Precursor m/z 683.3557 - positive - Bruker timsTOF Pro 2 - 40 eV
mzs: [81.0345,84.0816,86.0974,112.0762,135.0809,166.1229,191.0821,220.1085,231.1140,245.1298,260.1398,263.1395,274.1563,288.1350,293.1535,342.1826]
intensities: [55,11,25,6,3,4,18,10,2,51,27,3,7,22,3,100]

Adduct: [2M+H]+. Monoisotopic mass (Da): 341.1739. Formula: C19H23N3O3. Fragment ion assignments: 342.1826 C19H24N3O3+, 288.1350 C15H18N3O3+, 260.1398 C14H18N3O2+, 245.1298 C14H17N2O2+, 191.0821 C10H11N2O2+, 86.0974 C5H12N+, 84.0816 C5H10N+, 81.0345 C5H5O+. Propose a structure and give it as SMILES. CN(C(=O)NCc1cccc(C(=O)NCc2ccco2)c1)C1CCC1.
